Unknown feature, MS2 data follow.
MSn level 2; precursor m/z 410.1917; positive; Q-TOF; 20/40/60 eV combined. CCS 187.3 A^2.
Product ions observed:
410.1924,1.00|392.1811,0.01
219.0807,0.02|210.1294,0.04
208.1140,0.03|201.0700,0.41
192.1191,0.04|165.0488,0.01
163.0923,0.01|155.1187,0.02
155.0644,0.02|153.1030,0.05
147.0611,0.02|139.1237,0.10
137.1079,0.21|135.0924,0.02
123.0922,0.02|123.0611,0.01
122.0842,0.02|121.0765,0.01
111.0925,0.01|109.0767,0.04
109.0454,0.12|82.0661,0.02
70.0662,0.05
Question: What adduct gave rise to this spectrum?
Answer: [M+H]+
Question: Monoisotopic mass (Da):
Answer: 409.1835
Question: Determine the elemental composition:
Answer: C20H28FN3O3S
Question: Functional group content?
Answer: alcohol, sulfonamide, benzene ring, pyrrolidine, pyrazole, aryl fluoride
Question: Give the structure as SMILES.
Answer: CCc1nn(C)c(CC)c1S(=O)(=O)N1CCC(CO)(Cc2ccc(F)cc2)C1
